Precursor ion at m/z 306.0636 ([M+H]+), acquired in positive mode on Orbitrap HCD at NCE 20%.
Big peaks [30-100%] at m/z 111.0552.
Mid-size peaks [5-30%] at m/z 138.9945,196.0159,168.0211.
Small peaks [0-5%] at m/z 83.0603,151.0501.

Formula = C14H12ClN3O3
Smiles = O=C(CNC(=O)c1ccc(Cl)cc1)NN=Cc1ccoc1
